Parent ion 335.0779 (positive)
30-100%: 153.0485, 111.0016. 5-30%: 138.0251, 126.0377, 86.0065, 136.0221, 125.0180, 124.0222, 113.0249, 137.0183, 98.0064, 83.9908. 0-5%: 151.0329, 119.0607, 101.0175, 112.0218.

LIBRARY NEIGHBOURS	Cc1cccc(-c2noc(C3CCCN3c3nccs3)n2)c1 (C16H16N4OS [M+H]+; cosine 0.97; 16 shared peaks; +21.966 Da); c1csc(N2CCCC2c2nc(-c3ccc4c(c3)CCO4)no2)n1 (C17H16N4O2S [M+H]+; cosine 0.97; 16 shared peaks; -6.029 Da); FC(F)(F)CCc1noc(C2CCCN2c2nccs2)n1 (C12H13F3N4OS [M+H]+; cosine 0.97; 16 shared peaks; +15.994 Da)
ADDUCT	[M+H]+
FORMULA	C15H12F2N4OS
SMILES	Fc1ccc(-c2noc(C3CCCN3c3nccs3)n2)cc1F
INSTRUMENT	Bruker timsTOF Pro 2
COLLISION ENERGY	60 eV
CCS	173.4
